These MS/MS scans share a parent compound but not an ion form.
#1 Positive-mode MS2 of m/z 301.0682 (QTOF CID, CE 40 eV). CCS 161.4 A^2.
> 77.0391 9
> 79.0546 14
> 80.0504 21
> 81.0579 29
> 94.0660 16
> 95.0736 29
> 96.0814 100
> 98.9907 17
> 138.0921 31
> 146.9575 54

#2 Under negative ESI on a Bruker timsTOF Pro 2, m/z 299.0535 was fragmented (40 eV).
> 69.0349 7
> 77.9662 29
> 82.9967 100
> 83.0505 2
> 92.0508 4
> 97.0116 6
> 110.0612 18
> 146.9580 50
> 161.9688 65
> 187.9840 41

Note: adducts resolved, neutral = 300.0609 from 301.0682 as [M+H]+; 300.0608 from 299.0535 as [M-H]-.
- Deduce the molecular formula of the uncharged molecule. C12H16N2O3S2
- Main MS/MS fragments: from the [M-H]- precursor, 187.9840 C6H6NO2S2-, 161.9688 C4H4NO2S2-, 146.9580 C4H3O2S2-, 82.9967 C4H3S-, 77.9662 NO2S-
- Inferred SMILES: Cc1noc(C)c1CC(C)NS(=O)(=O)c1cccs1
